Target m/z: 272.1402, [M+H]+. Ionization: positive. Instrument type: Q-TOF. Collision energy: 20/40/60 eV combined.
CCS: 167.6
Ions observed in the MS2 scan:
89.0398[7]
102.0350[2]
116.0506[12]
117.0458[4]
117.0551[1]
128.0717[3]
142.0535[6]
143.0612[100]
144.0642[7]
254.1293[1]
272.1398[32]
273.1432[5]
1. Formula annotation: C15H17N3O2
2. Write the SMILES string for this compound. O=C(O)C1CCCN(Cc2ccc3nccnc3c2)C1
